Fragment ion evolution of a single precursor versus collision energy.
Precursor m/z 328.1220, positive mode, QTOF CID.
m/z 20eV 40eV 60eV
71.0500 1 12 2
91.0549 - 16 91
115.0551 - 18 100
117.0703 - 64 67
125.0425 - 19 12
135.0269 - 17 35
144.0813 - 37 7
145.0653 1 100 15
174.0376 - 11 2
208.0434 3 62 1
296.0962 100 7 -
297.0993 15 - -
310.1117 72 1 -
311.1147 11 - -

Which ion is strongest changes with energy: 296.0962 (C14H18NO4S+) at the low end, 115.0551 (C9H7+) at the high end.
ADDUCT	[M+H]+
FRAGMENTS	310.1117 C15H20NO4S+, 296.0962 C14H18NO4S+, 208.0434 C10H10NO2S+, 145.0653 C10H9O+, 144.0813 C10H10N+, 135.0269 C8H7S+, 125.0425 C7H9S+, 117.0703 C9H9+
FORMULA	C15H21NO5S
SMILES	COCCC(CO)NC(=O)C1Cc2cc(C)ccc2S1(=O)=O
